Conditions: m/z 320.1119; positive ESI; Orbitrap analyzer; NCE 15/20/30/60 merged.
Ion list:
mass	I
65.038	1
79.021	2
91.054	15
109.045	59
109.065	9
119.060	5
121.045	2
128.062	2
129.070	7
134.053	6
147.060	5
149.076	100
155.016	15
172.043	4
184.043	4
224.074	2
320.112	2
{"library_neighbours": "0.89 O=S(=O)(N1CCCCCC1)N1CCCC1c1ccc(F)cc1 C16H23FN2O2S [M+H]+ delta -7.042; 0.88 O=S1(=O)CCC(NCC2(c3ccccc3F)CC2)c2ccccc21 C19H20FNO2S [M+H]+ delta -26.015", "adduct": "[M+H]+", "formula": "C17H18FNO2S", "diagnostic_ions": "109.045 = fluorobenzyl, 91.054 = benzyl/tropylium", "rdbe": "9", "name": "Ro 67-7476", "smiles": "Cc1ccc(S(=O)(=O)N2CCCC2c2ccc(F)cc2)cc1"}
